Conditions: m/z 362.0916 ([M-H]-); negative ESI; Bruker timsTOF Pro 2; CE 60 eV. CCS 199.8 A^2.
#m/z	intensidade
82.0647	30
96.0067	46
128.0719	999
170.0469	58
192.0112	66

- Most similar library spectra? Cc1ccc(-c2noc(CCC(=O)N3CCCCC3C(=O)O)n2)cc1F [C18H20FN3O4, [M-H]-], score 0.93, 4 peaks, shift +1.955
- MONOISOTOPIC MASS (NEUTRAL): 363.0986
- What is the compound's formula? C17H18ClN3O4
- Assign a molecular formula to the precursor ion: C17H17ClN3O4-
- Which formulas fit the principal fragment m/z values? 128.0719 C6H10NO2-
- Unsaturation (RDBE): 10
- Resolved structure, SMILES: O=C(O)C1CCCN(C(=O)CCc2nc(-c3ccc(Cl)cc3)no2)C1
